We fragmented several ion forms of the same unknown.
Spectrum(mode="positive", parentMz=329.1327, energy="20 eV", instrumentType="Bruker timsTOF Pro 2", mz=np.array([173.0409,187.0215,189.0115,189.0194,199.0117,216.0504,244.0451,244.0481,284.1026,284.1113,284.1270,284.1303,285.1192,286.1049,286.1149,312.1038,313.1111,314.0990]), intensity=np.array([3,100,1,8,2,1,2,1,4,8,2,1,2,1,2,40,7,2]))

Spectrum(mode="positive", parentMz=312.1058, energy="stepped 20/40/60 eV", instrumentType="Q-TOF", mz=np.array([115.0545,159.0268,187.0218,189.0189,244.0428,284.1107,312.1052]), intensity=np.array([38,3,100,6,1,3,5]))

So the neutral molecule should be 328.1254 from 329.1327 as [M+H]+, 328.1251 from 312.1058 as [M+H-NH3]+.
Formula: C18H20N2O2S
Fragments: from the [M+H]+ precursor, 313.1111 C18H19NO2S+; 312.1038 C18H18NO2S+; 284.1113 C17H18NOS+; 187.0215 C11H7OS+
Smiles: NC(=O)CN(C(=O)c1cc(-c2ccccc2)cs1)C1CCCC1
